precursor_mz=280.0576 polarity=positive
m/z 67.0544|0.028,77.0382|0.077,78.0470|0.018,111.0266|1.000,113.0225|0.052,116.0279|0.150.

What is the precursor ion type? [M+H-NH3]+
What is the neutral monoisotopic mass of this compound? 296.0766
Which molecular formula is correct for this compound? C12H16N4OS2
Looking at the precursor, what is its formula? C12H14N3OS2+
Can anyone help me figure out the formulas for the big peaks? 116.0279 C3H6N3S+; 111.0266 C6H7S+
Neutral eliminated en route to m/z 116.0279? C9H8OS
In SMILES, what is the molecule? Cc1nnc(SCCC(N)=O)n1CCc1cccs1
MS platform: Bruker timsTOF Pro 2
CE: 40 eV
Collision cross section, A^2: 152.3
